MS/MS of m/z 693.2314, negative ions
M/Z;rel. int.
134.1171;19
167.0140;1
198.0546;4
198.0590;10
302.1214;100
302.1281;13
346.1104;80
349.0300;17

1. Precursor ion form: [2M-H]-
2. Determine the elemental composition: C18H21NO4S
3. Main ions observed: 346.1104 C18H20NO4S-; 302.1214 C17H20NO2S-; 198.0590 C9H12NO2S-
4. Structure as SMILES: Cc1cc(C)c(S(=O)(=O)NCc2ccccc2CC(=O)O)c(C)c1
5. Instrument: Bruker timsTOF Pro 2
6. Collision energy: 20/40/60 eV combined
7. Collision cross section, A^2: 237.3
